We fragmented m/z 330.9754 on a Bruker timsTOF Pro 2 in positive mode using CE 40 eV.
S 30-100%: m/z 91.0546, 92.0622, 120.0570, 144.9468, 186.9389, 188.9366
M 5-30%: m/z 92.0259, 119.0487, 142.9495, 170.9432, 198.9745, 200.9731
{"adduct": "[M+H]+", "formula": "C11H11BrN2O3S", "groups": "benzene ring, imidazole, aryl bromide", "smiles": "CCOc1cc(S(=O)(=O)n2ccnc2)ccc1Br"}
